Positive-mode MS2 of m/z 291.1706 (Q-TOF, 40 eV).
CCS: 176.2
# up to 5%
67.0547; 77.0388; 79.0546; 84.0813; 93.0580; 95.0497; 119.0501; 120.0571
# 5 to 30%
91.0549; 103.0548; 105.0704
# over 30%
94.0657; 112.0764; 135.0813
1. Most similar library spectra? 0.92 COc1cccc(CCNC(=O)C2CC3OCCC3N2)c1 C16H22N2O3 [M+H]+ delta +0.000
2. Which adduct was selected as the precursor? [M+H]+
3. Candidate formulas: C16H22N2O3 (+1.0 ppm), C9H22N8OS (-1.4 ppm), C14H24F2N2S (+1.7 ppm), C11H22F4N2O2 (+5.5 ppm), C16H22F4 (-8.4 ppm); 14 CHNOPSFCl formulas within 10 ppm
4. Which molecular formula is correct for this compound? C16H22N2O3
5. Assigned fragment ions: 135.0813 C9H11O+; 112.0764 C6H10NO+; 94.0657 C6H8N+
6. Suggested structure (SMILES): C(=O)(NCc1ccc(COC)cc1)C1CC2OCCC2N1
7. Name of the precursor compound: rac-(3aR,5R,6aR)-N-{[4-(methoxymethyl)phenyl]methyl}-hexahydro-2H-furo[3,2-b]pyrrole-5-carboxamide
